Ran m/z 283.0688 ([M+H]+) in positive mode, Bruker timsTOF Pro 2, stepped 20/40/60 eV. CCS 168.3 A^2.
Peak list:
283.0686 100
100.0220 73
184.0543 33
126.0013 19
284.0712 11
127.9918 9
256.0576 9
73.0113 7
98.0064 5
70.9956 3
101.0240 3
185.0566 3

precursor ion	C11H15N4OS2+
fragments	184.0543 C7H10N3OS+; 127.9918 C3H2N3OS+; 126.0013 C5H4NOS+; 100.0220 C4H6NS+; 98.0064 C4H4NS+
formula	C11H14N4OS2
smiles	Cc1ncsc1C(=O)Nc1nnc(C(C)(C)C)s1
